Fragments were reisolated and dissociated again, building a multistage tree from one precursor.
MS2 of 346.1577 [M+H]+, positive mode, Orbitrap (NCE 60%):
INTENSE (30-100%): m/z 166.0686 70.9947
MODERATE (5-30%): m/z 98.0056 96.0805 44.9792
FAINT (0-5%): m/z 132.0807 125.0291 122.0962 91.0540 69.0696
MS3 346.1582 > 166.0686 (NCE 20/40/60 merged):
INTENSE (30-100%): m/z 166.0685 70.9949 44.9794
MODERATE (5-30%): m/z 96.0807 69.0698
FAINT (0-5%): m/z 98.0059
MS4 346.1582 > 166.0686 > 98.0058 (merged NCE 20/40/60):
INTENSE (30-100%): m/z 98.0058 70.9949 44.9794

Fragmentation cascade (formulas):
C18H24N3O2S+ -(C9H12N2O2)-> C9H12NS+ -(C5H8)-> C4H4NS+
FORMULA: C18H23N3O2S
SMILES: O=C1NC(C2CC2)(C2CC2)C(=O)N1Cc1csc(C2CCCC2)n1
